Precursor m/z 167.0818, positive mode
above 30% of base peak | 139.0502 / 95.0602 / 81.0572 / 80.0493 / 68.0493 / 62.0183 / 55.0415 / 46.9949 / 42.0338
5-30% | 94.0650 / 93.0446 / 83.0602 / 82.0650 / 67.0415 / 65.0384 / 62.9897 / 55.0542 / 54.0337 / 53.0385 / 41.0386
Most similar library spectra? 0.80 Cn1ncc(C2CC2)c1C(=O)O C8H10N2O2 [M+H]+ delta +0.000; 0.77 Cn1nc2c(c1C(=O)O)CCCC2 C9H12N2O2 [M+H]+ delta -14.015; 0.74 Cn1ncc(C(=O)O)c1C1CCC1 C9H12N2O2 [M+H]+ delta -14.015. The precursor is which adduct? [M+H]+. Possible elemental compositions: C8H10N2O2 (+1.8 ppm). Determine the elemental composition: C8H10N2O2. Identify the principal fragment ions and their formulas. 139.0502 C6H7N2O2+, 95.0602 C5H7N2+, 93.0446 C5H5N2+, 83.0602 C4H7N2+, 41.0386 C3H5+. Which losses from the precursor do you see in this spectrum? C2H4 (ethylene) to 139.0502. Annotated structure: Cn1nc2c(c1C(=O)O)CCC2. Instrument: Orbitrap ID-X. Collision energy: NCE 60%.
